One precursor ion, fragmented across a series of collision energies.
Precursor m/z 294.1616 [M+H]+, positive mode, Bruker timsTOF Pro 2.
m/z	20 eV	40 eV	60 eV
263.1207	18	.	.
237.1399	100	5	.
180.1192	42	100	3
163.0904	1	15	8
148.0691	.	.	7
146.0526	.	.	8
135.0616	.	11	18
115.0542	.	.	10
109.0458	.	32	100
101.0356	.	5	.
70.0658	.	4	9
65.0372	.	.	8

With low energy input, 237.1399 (C13H18FN2O+) is the prominent product ion; with high energy input, 109.0458 (C7H6F+) is.
FORMULA	C15H20FN3O2
SMILES	CNC(=O)NCC(=O)N1CCCC1Cc1cccc(F)c1
NAME	1-(2-{2-[(3-fluorophenyl)methyl]pyrrolidin-1-yl}-2-oxoethyl)-3-methylurea
